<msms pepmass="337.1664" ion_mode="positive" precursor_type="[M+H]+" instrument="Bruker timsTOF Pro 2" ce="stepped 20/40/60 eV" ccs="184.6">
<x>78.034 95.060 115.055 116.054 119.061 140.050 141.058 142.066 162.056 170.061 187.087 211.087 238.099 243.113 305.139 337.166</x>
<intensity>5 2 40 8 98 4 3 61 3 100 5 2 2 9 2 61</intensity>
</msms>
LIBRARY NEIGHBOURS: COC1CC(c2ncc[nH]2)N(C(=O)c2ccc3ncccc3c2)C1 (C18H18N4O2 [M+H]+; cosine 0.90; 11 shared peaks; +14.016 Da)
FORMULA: C19H20N4O2
PRECURSOR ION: C19H21N4O2+
SMILES: COC1CC(c2ncc[nH]2)N(C(=O)c2ccc3nccc(C)c3c2)C1
